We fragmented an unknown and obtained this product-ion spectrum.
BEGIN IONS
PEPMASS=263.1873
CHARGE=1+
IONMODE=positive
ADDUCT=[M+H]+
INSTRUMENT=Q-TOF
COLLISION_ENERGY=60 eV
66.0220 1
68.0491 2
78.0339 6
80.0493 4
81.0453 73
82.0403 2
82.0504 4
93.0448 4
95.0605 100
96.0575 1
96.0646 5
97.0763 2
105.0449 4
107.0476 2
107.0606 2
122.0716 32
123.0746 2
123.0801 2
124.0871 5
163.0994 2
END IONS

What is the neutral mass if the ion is [M+H]+? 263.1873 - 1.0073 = 262.1800 Da.
For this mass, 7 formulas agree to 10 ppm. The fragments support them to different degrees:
C11H23FN4O2 -1.8 ppm, 32%
C14H22N4O +2.5 ppm, 96%
C12H27N2O2P -3.8 ppm, 18%
C13H27ClN2O -4.5 ppm, 13%
C7H19FN10 +8.4 ppm, 77%
Note: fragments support C14H22N4O best. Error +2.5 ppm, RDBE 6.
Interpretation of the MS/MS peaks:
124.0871 C6H10N3+, loss of C8H13NO
122.0716 C6H8N3+, loss of C8H15NO
105.0449 C6H5N2+, loss of C8H18N2O
95.0605 C5H7N2+, loss of C9H16N2O
93.0448 C5H5N2+, loss of C9H18N2O
78.0339 C5H4N+, loss of C9H19N3O
This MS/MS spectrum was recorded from CNc1nc(C)cc(C(=O)N(C)C(C)C2(C)CC2)n1, which has the formula C14H22N4O.
